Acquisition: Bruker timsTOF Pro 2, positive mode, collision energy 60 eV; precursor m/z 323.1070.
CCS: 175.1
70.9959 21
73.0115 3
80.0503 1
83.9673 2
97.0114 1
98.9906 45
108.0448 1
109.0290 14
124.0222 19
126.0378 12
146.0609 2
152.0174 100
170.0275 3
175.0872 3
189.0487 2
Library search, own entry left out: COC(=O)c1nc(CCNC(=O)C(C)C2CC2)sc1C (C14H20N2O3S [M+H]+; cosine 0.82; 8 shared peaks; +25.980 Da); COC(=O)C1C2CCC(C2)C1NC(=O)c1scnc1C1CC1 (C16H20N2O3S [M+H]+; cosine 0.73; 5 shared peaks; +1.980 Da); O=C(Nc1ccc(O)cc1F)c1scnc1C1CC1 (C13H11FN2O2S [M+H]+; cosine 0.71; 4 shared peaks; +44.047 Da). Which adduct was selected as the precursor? [M+H]+. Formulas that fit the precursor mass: C15H18N2O4S (+3.1 ppm), C11H18N2O9 (-4.7 ppm), C13H21ClFN2O2P (-5.0 ppm), C16H11FN6O (+5.9 ppm), C11H20FN4O2PS (-9.7 ppm); 71 CHNOPSFCl formulas within 10 ppm. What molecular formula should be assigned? C15H18N2O4S. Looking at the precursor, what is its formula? C15H19N2O4S+. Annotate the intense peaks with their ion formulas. 152.0174 C7H6NOS+; 126.0378 C6H8NS+; 124.0222 C6H6NS+; 109.0290 C6H5O2+. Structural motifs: ester; amide; furan; thiazole. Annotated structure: CCOC(=O)c1nc(CCNC(=O)c2ccc(C)o2)sc1C.
